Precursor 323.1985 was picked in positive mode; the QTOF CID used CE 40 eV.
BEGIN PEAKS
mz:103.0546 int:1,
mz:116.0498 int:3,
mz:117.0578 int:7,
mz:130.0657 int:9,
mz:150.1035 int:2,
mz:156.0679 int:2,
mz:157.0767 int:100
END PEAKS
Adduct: [M+H]+
Neutral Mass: 322.1906
Formula: C18H22N6
Fragments: 157.0767 C10H9N2+
Groups: secondary amine, benzene ring, pyrazole
Smiles: CCc1nc2n(n1)CC(NCc1ccn(-c3ccccc3)n1)CC2
